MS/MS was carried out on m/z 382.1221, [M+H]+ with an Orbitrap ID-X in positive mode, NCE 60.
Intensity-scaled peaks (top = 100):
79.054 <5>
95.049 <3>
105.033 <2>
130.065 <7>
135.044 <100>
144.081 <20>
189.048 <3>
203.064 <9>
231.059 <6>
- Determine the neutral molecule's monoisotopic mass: 381.1147
- What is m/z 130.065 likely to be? C9H8N+
- Fingerprint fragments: 135.044 = methylenedioxybenzyl or methoxybenzoyl
- Molecular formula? C20H19N3O3S
- RDBE: 13
- Anyone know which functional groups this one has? amide, thioether, benzene ring, imidazole
- Predicted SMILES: Cc1ccccc1-n1ccnc1SCC(=O)NCc1ccc2c(c1)OCO2
